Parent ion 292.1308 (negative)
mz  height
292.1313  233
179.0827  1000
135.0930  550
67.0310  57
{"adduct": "[M-H]-", "neutral_mass": "293.1376", "formula": "C14H19N3O4", "groups": "carboxylic acid; amide; morpholine; pyrazole", "name": "4-(1-cyclopentyl-1H-pyrazole-3-carbonyl)morpholine-3-carboxylic acid", "smiles": "O=C(O)C1COCCN1C(=O)c1ccn(C2CCCC2)n1", "instrument": "Bruker timsTOF Pro 2", "collision_energy": "20/40/60 eV combined", "ccs": "174.3"}
